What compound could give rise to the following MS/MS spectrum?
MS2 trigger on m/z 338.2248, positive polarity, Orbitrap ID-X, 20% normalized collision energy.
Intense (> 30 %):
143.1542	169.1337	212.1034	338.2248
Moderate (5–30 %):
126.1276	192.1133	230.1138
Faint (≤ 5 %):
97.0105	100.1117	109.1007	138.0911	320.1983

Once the [M+H]+ adduct is accounted for, M = 338.2248 - 1.0073 = 337.2175 Da.
Against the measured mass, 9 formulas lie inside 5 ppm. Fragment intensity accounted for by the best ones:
C15H29F2N3O3 -0.5 ppm, 73%
C18H28FN3O2 +2.9 ppm, 77%
C10H27N9O4 -3.2 ppm, 73%
C18H31N3OS -3.7 ppm, 79%
Fragment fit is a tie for C18H28FN3O2 and C18H31N3OS. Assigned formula C18H28FN3O2 (+2.9 ppm, RDBE 6).
Assigned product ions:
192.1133 C10H14N3O+, loss of C8H15FO
169.1337 C9H17N2O+, loss of C9H12FNO
143.1542 C8H19N2+, loss of C10H10FNO2
126.1276 C8H16N+, loss of C10H13FN2O2
100.1117 C6H14N+, loss of C12H15FN2O2
Formula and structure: C18H28FN3O2; CCN1CCCCC1CNC(=O)NCC(CO)c1ccc(F)cc1
